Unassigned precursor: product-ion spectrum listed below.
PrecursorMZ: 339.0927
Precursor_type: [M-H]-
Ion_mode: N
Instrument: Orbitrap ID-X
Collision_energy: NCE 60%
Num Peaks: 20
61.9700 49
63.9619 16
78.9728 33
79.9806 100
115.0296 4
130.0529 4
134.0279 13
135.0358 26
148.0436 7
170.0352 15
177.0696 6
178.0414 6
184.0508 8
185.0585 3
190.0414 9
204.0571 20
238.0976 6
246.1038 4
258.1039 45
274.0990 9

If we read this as [M-H]-, the neutral should be 339.0927 + 1.0073 = 340.1000 Da.
Entry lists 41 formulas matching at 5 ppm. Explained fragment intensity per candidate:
C14H17FN4O3S -1.7 ppm, 100%
C17H16N4O2S +1.7 ppm, 85%
C15H21N2O3PS -3.2 ppm, 92%
C14H17FN4O3S accounts for m/z 170.0352 as C9H4N3O-, something the runner-up C15H21N2O3PS cannot do.
In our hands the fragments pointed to C14H17FN4O3S: -1.7 ppm, RDBE 8.
Diagnostic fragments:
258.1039 C14H13FN3O-, loss of H3NO2S
170.0352 C9H4N3O-, loss of C5H12FNO2S
135.0358 C7H4FN2-, loss of C7H12N2O3S
79.9806 H2NO2S-, loss of C14H14FN3O
78.9728 HNO2S-, loss of C14H15FN3O
63.9619 O2S-, loss of C14H16FN4O
61.9700 NOS-, loss of C14H16FN3O2
Each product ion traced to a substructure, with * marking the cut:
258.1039 *CC1CCCN(C(=O)c2cc3nc[nH]c3cc2F)C1
135.0358 *c1cc2nc[nH]c2cc1F
79.9806 *S(N)(=O)=O
78.9728 *S(N)(=O)=O
Output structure NS(=O)(=O)CC1CCCN(C(=O)c2cc3nc[nH]c3cc2F)C1, formula C14H17FN4O3S.
